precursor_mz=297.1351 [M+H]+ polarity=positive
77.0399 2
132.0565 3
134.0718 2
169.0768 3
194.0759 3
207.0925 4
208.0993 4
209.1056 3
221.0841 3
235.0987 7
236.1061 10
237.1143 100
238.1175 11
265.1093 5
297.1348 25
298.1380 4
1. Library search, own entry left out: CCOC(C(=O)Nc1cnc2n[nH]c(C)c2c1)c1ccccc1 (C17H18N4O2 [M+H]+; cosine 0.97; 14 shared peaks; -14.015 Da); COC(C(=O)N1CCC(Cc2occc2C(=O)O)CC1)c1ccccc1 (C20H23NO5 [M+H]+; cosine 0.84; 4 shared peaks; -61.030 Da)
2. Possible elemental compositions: C16H16N4O2 (+1.7 ppm), C10H18F2N4O4 (-6.0 ppm), C11H22FN2O4P (-7.8 ppm); 29 CHNOPSFCl formulas within 10 ppm
3. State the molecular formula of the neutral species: C16H16N4O2
4. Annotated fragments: 265.1093 C15H13N4O+, 237.1143 C14H13N4+, 235.0987 C14H11N4+
5. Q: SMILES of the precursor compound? COC(C(=O)Nc1cnc2[nH]nc(C)c2c1)c1ccccc1
6. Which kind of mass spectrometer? Bruker timsTOF Pro 2
7. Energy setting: 20/40/60 eV combined
8. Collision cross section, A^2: 177.5
